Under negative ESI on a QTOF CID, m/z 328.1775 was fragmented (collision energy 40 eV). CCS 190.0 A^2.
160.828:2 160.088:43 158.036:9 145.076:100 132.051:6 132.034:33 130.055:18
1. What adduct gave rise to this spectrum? [M-H]-
2. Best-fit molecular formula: C17H23N5O2
3. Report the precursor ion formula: C17H22N5O2-
4. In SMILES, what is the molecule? CCc1nnnn1-c1ccccc1NC(=O)COC1CCCCC1
5. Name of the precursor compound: 2-(cyclohexyloxy)-N-[2-(5-ethyl-1H-1,2,3,4-tetrazol-1-yl)phenyl]acetamide
